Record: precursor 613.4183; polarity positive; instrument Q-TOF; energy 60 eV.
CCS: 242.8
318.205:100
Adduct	[2M+Na]+
Neutral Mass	295.2147
Formula	C17H29NO3
